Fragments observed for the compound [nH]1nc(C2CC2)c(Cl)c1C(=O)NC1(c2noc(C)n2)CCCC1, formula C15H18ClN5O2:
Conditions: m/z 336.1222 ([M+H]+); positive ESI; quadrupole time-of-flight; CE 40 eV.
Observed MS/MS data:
[67.055]=4 [C5H7+]
[77.039]=11
[84.081]=10 [C5H10N+]
[109.076]=20 [C6H9N2+]
[151.087]=5 [C8H11N2O+]
[169.017]=100 [C7H6ClN2O+]
CCS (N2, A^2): 178.3
